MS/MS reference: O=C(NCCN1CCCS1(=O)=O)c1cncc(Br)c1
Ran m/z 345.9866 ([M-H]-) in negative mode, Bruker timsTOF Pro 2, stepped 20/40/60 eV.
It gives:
64.971 <0.03> = HO2S- | 78.919 <0.16> = Br- | 91.981 <0.25> = CH2NO2S- | 120.012 <1.00> = C3H6NO2S- | 155.944 <0.02> = C5H3BrN- | 224.966 <0.02> = C8H6BrN2O- | 345.987 <0.81> = C11H13BrN3O3S-
Ion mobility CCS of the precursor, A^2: 167.6
